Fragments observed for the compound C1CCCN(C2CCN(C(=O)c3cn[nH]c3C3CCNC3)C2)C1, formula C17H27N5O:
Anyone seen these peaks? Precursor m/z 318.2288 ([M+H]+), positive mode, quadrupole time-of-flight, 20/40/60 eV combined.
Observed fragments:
```text
92.0500  5 C6H6N+
107.0605  4 C6H7N2+
119.0610  17 C7H7N2+
127.1233  8 C7H15N2+
135.0559  9 C7H7N2O+
136.0513  3 C6H6N3O+
146.0720  9 C8H8N3+
147.0572  12 C8H7N2O+
155.1549  21 C9H19N2+
164.0826  48 C8H10N3O+
289.2031  3 C16H25N4O+
318.2293  100 C17H28N5O+
```
